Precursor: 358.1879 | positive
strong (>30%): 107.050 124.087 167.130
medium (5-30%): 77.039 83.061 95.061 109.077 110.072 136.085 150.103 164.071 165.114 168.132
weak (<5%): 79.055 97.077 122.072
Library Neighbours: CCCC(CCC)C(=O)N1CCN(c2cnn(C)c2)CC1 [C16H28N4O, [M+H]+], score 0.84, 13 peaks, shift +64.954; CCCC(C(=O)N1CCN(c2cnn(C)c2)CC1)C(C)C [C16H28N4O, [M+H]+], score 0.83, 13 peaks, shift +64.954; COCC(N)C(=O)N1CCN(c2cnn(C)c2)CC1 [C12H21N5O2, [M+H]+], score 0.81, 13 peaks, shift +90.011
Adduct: [M+H]+
Candidate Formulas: C18H23N5O3 (+1.5 ppm), C18H31NO2S2 (+2.8 ppm), C15H33Cl2N3S (+9.5 ppm); 46 CHNOPSFCl formulas within 10 ppm
Formula: C18H23N5O3
Diagnostic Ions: 77.039 = phenyl
Groups: amide; benzene ring; piperazine; pyrazole
Smiles: Cn1cc(N2CCN(C(=O)CNC(=O)COc3ccccc3)CC2)cn1
Instrument: Bruker timsTOF Pro 2
Collision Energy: 40 eV
Ccs: 187.1
